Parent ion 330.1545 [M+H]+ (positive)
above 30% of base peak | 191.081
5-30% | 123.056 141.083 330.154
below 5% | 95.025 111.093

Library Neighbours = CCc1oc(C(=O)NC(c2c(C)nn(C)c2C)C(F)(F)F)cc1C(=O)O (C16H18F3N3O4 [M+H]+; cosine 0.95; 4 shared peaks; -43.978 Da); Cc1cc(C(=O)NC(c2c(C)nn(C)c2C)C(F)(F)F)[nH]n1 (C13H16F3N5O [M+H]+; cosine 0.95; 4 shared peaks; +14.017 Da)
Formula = C14H18F3N5O
Fragments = 191.081 C8H10F3N2+, 123.056 C6H7N2O+, 111.093 C6H11N2+
Groups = amide; pyrazole; trifluoromethyl
Smiles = CCn1ccc(C(=O)NC(c2c(C)nn(C)c2C)C(F)(F)F)n1
Instrument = Bruker timsTOF Pro 2
Collision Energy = 20/40/60 eV combined
Ccs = 175.4
